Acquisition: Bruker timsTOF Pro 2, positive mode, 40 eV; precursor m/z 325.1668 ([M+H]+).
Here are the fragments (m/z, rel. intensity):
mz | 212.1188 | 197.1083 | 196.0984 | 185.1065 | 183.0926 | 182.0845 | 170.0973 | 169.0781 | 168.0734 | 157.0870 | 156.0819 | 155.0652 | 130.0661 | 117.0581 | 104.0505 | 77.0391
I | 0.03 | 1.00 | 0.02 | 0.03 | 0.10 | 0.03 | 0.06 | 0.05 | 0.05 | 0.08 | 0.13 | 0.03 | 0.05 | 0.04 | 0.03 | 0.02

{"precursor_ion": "C18H21N4O2+", "formula": "C18H20N4O2", "rdbe": "11", "groups": "benzene ring, pyrazole", "smiles": "CCCc1nn(Cc2nn(-c3ccccc3)c3c2CCC3)c(=O)o1", "name": "3-({1-phenyl-1H,4H,5H,6H-cyclopenta[c]pyrazol-3-yl}methyl)-5-propyl-2,3-dihydro-1,3,4-oxadiazol-2-one"}
